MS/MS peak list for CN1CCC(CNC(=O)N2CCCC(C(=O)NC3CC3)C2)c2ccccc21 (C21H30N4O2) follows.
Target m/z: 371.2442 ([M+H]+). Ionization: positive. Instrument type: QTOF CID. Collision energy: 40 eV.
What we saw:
s, > 30 %: 112.0761 [C6H10NO+] / 160.1126 [C11H14N+] / 169.1342 [C9H17N2O+] / 203.1184 [C12H15N2O+]
m, 5–30 %: 84.0810 [C5H10N+] / 132.0813 [C9H10N+]
